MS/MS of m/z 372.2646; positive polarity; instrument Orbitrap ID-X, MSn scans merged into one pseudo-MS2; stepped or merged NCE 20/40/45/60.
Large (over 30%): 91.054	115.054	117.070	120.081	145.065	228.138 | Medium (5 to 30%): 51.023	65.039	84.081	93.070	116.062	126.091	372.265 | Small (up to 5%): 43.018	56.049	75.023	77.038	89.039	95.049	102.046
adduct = [M+H]+
neutral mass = 371.2573
formula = C22H33N3O2
fragments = 228.138 C15H18NO+, 145.065 C10H9O+, 117.070 C9H9+, 115.054 C9H7+, 91.054 C7H7+
smiles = CC(=O)NC(CC(=O)N1CCCC1CN1CCCCC1)c1ccc(C)cc1
